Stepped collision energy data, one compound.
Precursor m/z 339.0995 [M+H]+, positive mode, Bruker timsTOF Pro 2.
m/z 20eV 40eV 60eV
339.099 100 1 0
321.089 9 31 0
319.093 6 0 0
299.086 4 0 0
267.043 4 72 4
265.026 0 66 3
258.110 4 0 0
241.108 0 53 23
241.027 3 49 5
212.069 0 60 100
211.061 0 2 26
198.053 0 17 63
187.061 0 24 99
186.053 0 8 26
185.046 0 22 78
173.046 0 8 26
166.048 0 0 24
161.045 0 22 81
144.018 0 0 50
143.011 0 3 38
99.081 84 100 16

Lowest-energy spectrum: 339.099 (C13H18F3N2O3S+) on top. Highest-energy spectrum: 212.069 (C11H9F3N+) on top.
Fragments	321.089 C13H16F3N2O2S+, 267.043 C9H10F3N2O2S+, 265.026 C9H8F3N2O2S+, 241.027 C7H8F3N2O2S+, 212.069 C11H9F3N+, 198.053 C10H7F3N+, 144.018 C7H3F3+, 143.011 C7H2F3+
Formula	C13H17F3N2O3S
Smiles	CC(Nc1ccc(S(N)(=O)=O)c(C(F)(F)F)c1)C1CCCO1
